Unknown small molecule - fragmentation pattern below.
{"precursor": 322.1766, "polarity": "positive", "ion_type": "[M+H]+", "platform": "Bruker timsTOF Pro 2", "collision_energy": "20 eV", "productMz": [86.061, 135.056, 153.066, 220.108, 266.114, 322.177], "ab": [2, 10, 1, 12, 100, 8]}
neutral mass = 321.1689
neutral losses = C4H8 (butene) to 266.114
formula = C16H23N3O4
rdbe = 7
smiles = CC(C)(C)n1nc(C(=O)N2CCOC(C(=O)O)C2)cc1C1CC1
